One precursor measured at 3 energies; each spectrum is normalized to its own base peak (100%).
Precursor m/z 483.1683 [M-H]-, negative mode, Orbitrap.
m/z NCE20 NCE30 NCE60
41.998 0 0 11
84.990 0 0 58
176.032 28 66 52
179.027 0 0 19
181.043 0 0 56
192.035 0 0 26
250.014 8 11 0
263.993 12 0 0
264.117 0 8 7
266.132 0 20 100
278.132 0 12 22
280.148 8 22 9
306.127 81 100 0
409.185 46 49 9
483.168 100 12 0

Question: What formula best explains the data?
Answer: C22H27F3N4O3S
Question: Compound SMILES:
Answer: CN(C)CCCn1c2c(c(SCC(=O)Nc3ccc(OC(F)(F)F)cc3)nc1=O)CCCC2
